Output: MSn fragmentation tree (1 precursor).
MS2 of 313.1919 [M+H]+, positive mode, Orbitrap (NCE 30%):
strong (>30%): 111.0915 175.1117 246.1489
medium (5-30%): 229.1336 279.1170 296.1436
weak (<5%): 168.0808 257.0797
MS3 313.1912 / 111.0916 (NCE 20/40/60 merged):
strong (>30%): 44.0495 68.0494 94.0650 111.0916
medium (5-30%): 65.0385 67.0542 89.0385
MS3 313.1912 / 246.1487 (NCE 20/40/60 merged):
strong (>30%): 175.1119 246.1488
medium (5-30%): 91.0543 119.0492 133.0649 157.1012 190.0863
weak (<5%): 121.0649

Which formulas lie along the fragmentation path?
C19H25N2O2+, minus C13H14O2 gives C6H11N2+
C19H25N2O2+, minus C4H5N gives C15H20NO2+
- Formula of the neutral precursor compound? C19H24N2O2
- Proposed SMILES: c12cc(CC(=O)NCCn3cccc3)ccc1OC(C)(C)CC2
- Name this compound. 2-(2,2-dimethyl-3,4-dihydro-2H-chromen-6-yl)-N-[2-(1H-pyrrol-1-yl)ethyl]acetamide
